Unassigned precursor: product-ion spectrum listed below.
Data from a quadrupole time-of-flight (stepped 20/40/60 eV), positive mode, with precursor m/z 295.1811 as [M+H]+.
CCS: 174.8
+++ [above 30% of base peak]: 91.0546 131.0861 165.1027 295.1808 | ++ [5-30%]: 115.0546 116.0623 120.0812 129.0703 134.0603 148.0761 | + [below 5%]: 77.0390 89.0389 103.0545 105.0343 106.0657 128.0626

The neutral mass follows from [M+H]+ as 295.1811 - 1.0073 = 294.1738 Da.
The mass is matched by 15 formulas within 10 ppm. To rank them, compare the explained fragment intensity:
C16H23FN2O2 -1.8 ppm, 100%
C19H22N2O +2.1 ppm, 100%
C16H26N2OS -9.4 ppm, 100%
Fragment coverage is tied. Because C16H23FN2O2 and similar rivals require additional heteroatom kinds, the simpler C19H22N2O is chosen (+2.1 ppm; RDBE 10).
With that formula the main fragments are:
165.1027 C9H13N2O+, loss of C10H10
148.0761 C9H10NO+, loss of C10H13N
134.0603 C8H8NO+, loss of C11H15N
131.0861 C10H11+, loss of C9H12N2O
129.0703 C10H9+, loss of C9H14N2O
116.0623 C9H8+, loss of C10H15N2O
91.0546 C7H7+, loss of C12H16N2O; benzyl/tropylium
The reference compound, CN(C(=O)c1ccc(CN)cc1)C1CCc2ccccc2C1, has the formula C19H22N2O.
